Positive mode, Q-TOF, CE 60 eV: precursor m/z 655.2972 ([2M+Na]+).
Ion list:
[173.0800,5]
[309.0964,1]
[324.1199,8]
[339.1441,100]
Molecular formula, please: C16H20N4O3
Compute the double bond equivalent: 9
Output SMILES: c1(OC)c(OC)cccc1C(=O)N1CCCCC1c1nc[nH]n1
